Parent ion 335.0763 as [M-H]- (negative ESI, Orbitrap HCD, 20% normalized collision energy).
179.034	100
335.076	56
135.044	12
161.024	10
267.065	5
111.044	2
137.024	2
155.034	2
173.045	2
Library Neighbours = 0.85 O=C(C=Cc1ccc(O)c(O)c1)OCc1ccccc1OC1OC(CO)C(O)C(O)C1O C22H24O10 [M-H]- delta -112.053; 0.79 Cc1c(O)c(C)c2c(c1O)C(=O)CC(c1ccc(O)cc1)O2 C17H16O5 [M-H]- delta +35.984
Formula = C16H16O8
Fragments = 267.065 C16H11O4-, 179.034 C9H7O4-, 161.024 C9H5O3-, 135.044 C8H7O2-
Class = Phenylpropanoids and polyketides / Cinnamic acids and derivatives
Groups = carboxylic acid; ester; phenol; alcohol; benzene ring
Smiles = O=C(C=Cc1ccc(O)c(O)c1)OC1CC(C(=O)O)=CC(O)C1O
Name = 5-O-Caffeoylshikimic acid
Reported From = Sarcandra glabra, Pteridium aquilinum, Equisetum bogotense, Equisetum arvense and 13 more
